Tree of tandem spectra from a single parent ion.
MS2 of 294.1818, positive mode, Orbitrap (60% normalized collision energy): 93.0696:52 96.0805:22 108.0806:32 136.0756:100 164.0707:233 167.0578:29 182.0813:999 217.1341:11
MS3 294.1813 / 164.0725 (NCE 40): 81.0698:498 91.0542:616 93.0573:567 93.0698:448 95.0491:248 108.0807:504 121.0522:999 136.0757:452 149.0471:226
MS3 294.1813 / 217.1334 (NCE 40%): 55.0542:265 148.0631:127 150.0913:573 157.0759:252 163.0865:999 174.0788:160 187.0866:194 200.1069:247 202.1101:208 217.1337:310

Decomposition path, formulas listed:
C15H24N3O3+, minus C2H7NO2 gives C13H17N2O+
Q: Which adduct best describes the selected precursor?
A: [M+H]+
Q: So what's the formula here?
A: C15H23N3O3
Q: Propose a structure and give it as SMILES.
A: CNC(=O)C(NC(=O)c1ccc(C(C)C)[nH]c1=O)C(C)C
